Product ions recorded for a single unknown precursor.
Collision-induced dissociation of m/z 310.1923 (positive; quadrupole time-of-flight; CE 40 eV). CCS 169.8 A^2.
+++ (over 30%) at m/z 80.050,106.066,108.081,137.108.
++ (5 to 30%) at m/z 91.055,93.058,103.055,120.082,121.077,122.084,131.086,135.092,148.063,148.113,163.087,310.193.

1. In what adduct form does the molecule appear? [M+H]+
2. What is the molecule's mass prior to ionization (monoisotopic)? 309.1841
3. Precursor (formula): C19H24N3O+
4. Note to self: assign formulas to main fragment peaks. 108.081 C7H10N+; 106.066 C7H8N+; 80.050 C5H6N+
5. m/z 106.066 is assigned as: C7H8N+
6. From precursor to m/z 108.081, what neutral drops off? C12H14N2O
7. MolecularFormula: C19H23N3O
8. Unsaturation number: 10
9. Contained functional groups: urea, benzene ring, pyridine
10. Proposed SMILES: CC(c1cccnc1)N(C)C(=O)NCC1(c2ccccc2)CC1
